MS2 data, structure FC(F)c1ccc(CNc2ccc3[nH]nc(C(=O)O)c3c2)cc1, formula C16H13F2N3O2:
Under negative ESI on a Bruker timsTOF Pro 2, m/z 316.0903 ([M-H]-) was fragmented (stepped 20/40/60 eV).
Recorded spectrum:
++ 5-30%: m/z 232.0879 [C15H10N3-] / 252.0946 [C15H11FN3-] / 316.0909 [C16H12F2N3O2-]
+++ 30-100%: m/z 131.0493 / 272.1009 [C15H12F2N3-]
CCS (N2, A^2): 176.2
